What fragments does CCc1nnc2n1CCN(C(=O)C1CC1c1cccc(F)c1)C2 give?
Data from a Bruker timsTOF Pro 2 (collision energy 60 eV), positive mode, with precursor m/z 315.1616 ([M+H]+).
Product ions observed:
83.029/0.05;98.072/0.05 C4H8N3+;99.023/0.05 C8H3+;109.045/0.58 C7H6F+;110.071/0.14 C5H8N3+;115.055/0.89 C9H7+;124.087/0.07 C6H10N3+;125.039/0.30 C10H5+;133.045/0.50 C9H6F+;135.061/0.35 C9H8F+;145.046/1.00 C10H6F+;162.049/0.05
Collision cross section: 177.2
